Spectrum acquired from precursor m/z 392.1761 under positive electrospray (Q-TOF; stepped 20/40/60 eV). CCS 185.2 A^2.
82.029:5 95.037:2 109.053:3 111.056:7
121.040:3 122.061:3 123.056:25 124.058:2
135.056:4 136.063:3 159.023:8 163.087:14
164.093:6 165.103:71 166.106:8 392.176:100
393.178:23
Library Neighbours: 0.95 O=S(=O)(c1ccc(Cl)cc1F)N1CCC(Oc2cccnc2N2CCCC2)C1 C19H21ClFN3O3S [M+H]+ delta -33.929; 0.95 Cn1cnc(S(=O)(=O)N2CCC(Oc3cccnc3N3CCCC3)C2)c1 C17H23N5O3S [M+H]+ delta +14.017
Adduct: [M+H]+
Formula: C18H25N5O3S
Fragments: 165.103 C9H13N2O+; 163.087 C9H11N2O+; 123.056 C6H7N2O+
Rdbe: 9
Smiles: O=S(=O)(c1c(C)cnn1C)N1CCC(Oc2cccnc2N2CCCC2)C1
Name: 3-({1-[(1,4-dimethyl-1H-pyrazol-5-yl)sulfonyl]pyrrolidin-3-yl}oxy)-2-(pyrrolidin-1-yl)pyridine
